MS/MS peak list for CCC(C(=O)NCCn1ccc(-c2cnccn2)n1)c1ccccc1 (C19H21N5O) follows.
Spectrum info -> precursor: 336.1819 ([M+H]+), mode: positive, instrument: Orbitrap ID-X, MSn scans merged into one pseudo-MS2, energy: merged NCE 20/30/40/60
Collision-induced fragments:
TALL (over 30%): 91.0540,190.1224 | MEDIUM (5 to 30%): 44.0494,65.0384,90.0464,118.0412,119.0853,147.0663,161.0833,336.1820 | SHORT (up to 5%): 72.0441,173.0821
